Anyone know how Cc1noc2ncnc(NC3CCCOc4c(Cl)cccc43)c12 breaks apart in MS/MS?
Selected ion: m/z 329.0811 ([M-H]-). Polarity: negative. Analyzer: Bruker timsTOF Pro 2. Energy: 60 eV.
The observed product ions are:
strong (>30%): 148.0393 147.0309 [C6H3N4O-] 106.0416 [C5H4N3-]
medium (5-30%): 122.0348 [C5H4N3O-] 126.9948 [C6H4ClO-] 187.0616 [C9H7N4O-] 94.0418 [C4H4N3-] 119.0243 [C6H3N2O-] 93.0224 90.0097 [C4N3-] 78.0348 119.0349 [C5H3N4-]
